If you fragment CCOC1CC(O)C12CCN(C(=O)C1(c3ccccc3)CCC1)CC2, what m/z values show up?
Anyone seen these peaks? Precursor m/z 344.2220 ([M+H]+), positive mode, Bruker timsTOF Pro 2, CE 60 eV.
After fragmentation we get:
mass/charge: 65.039; 77.038; 91.054; 103.054; 105.070; 115.054; 116.062; 128.062; 129.070; 131.086
Intensity: 2; 13; 100; 96; 4; 12; 17; 3; 13; 41
ann: C5H5+; C6H5+; C7H7+; C8H7+; C8H9+; C9H7+; C9H8+; C10H8+; C10H9+; C10H11+
Ion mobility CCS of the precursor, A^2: 182.4
